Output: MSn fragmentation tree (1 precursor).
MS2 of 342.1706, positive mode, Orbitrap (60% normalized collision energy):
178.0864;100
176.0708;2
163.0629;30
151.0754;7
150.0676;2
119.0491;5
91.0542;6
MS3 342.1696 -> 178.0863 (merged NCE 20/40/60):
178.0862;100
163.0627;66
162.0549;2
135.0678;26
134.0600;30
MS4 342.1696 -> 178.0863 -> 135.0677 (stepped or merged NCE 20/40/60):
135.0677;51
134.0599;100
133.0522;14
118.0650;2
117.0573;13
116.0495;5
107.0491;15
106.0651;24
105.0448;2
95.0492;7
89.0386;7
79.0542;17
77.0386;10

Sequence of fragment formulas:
C20H24NO4+ -(C10H12O2)-> C10H12NO2+ -(C2H3O)-> C8H9NO+
adduct: [M+H]+
formula: C20H23NO4
name: (+)-Corypalmine
smiles: COc1cc2c(cc1O)CCN1Cc3c(ccc(OC)c3OC)CC21
